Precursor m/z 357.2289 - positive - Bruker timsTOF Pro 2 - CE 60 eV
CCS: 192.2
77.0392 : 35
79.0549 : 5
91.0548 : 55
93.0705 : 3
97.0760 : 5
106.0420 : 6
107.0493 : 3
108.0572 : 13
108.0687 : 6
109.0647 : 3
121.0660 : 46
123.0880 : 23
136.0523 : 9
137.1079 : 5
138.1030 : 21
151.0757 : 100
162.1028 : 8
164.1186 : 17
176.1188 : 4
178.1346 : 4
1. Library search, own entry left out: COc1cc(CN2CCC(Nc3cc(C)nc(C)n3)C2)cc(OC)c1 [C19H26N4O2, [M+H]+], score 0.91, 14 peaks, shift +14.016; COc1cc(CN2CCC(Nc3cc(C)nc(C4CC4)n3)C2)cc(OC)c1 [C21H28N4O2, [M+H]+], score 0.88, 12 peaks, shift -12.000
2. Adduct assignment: [M+H]+
3. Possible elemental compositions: C20H28N4O2 (+1.1 ppm), C10H29FN10OS (-4.0 ppm), C14H30F2N4O4 (-5.3 ppm), C13H33N4O5P (+7.8 ppm), C20H33FO2S (+8.7 ppm); 34 CHNOPSFCl formulas within 10 ppm
4. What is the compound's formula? C20H28N4O2
5. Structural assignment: CCc1cc(NC2CCN(Cc3cc(OC)cc(OC)c3)C2)nc(C)n1
